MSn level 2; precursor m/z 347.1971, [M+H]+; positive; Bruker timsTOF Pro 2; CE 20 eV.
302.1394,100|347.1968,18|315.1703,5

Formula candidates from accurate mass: C10H28FN6O4P (+1.3 ppm), C19H26N2O4 (+1.6 ppm), C20H22N6 (-2.2 ppm), C10H25F3N8S (+6.7 ppm); 39 CHNOPSFCl formulas within 10 ppm
What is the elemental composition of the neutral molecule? C19H26N2O4
Peak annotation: 315.1703 C18H23N2O3+, 302.1394 C17H20NO4+
Propose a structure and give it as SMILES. COCC1(CN(C)C)COCCN1C(=O)c1cc2c(C)cccc2o1
